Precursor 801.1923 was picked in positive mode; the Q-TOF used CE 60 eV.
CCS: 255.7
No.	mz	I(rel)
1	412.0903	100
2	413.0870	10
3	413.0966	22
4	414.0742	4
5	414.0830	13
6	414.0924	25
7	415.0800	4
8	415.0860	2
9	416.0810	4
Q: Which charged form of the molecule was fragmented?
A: [2M+Na]+
Q: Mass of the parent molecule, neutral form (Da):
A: 389.1006
Q: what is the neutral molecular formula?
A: C18H19ClF3NO3
Q: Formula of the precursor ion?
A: C36H38Cl2F6N2NaO6+
